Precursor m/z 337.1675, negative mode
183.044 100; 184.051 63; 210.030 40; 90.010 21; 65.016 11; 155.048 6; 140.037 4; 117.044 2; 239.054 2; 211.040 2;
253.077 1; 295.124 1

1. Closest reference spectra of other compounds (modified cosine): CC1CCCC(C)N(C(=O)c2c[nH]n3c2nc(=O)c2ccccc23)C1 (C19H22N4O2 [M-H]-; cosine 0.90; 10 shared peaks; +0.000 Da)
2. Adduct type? [M-H]-
3. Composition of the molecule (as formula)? C19H22N4O2
4. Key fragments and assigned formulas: 210.030 C11H4N3O2-; 184.051 C10H6N3O-
5. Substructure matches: amide; benzene ring; pyrazole; pyrimidine
6. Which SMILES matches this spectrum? CC1CC1CN(C(=O)c1c[nH]n2c1nc(=O)c1ccccc12)C(C)C
7. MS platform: Bruker timsTOF Pro 2
8. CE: 60 eV
9. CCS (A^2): 183.8
